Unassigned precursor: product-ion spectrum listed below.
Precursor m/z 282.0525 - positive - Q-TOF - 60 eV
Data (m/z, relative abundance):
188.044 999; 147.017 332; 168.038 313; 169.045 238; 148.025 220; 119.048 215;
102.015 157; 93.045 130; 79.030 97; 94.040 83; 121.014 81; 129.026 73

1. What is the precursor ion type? [M+H]+
2. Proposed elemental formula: C9H10F3N3O2S
3. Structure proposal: O=S1(=O)CCN(c2nccc(C(F)(F)F)n2)CC1
